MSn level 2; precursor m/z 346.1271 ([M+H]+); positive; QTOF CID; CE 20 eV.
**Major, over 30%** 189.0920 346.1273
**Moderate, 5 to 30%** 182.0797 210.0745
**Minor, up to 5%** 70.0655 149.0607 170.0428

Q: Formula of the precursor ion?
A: C16H19F3NO4+
Q: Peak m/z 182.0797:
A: C7H11F3NO+
Q: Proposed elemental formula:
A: C16H18F3NO4
Q: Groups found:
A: amide, benzene ring, pyrrolidine, trifluoromethyl
Q: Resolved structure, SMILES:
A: O=C(COCC(F)(F)F)N1CCCC1c1ccc2c(c1)OCCO2
